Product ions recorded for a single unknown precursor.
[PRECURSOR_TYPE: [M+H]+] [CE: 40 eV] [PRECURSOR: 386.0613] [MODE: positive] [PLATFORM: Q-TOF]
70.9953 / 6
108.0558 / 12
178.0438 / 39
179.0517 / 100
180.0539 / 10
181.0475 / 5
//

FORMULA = C16H14F3N3OS2
SMILES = Cn1cc(-c2nc(CS(=O)Cc3ccc(C(F)(F)F)cc3)cs2)cn1
